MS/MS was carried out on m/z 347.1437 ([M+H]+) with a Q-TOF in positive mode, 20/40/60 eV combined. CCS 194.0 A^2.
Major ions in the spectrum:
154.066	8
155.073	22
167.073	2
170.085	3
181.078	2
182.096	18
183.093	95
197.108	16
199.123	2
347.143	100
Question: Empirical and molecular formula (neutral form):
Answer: C18H22N2O3S
Question: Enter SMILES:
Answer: COCC1(S(=O)(=O)NC(C)c2ccc(-c3cccnc3)cc2)CC1
